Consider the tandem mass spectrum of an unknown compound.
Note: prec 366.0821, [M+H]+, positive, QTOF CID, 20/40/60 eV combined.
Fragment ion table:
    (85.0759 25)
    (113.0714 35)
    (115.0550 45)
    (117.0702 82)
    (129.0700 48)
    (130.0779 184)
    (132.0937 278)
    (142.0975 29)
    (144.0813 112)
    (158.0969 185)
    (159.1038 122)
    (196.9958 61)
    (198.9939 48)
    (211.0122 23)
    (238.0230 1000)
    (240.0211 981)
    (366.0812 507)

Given [M+H]+, one obtains M = 366.0821 - 1.0073 = 365.0748 Da.
Elemental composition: C16H20BrN3O2, +2.6 ppm, RDBE 8.
Peak-by-peak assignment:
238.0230 C11H13BrN+, loss of C5H8N2O2
196.9958 C9H10Br+, loss of C7H11N3O2
159.1038 C11H13N+, loss of C5H8BrN2O2
158.0969 C11H12N+, loss of C5H9BrN2O2
144.0813 C10H10N+, loss of C6H11BrN2O2
132.0937 C10H12+, loss of C6H9BrN3O2
130.0779 C10H10+, loss of C6H11BrN3O2
129.0700 C10H9+, loss of C6H12BrN3O2
117.0702 C9H9+, loss of C7H12BrN3O2
Substructures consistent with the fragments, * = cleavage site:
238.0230 *CN1CCc2cc(Br)cc(C)c2C1
159.1038 *CN1CCc2cc(*)cc(C)c2C1
158.0969 *CN1CCc2cc(*)cc(C)c2C1
144.0813 *c1cc(C)c2c(c1)CCN(*)C2
The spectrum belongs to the C16H20BrN3O2 compound Cc1cc(Br)cc2c1CN(CC(=O)N1CCNC(=O)C1)CC2.
